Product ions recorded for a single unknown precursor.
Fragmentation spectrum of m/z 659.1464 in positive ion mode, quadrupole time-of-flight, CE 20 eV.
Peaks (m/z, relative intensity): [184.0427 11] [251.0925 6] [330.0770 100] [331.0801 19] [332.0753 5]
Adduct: [2M+H]+
Formula: C15H14F3NO2S
Smiles: Cc1ccc(NCc2cc(F)c(F)c(F)c2)cc1S(C)(=O)=O
